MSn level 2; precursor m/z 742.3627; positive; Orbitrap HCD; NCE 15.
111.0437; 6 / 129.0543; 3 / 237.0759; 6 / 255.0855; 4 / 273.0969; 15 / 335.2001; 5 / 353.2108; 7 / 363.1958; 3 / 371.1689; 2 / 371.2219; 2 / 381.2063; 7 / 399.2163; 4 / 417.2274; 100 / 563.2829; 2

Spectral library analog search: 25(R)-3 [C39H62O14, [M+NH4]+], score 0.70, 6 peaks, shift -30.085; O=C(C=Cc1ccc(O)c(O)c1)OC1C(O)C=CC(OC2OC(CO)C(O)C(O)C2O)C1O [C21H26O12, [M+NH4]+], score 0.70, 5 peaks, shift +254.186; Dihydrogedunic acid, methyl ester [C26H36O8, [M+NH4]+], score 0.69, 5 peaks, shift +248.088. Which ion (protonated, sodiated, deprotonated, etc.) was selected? [M+NH4]+. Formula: C36H52O15. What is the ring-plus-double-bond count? 11. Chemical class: Steroids and steroid derivatives / Steroid lactones. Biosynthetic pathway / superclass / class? Terpenoids; Steroids. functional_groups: aldehyde, alcohol, glycoside, steroid-type tetracycle. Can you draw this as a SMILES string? CC1OC(OC2CCC3(C=O)C4CCC5(C)C(c6ccc(=O)oc6)CCC5(O)C4CCC3(O)C2)C(O)C(O)C1OC1OC(CO)C(O)C(O)C1O. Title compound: Hellebrin. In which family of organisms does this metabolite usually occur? Ranunculaceae.
